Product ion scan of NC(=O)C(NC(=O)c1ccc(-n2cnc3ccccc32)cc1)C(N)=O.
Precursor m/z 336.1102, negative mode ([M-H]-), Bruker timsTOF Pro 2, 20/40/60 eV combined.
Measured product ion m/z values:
mass	Abund
99.0217	15
117.0445	23
193.0757	14
232.0913	2
276.0784	3
293.1048	100
CCS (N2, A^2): 186.7
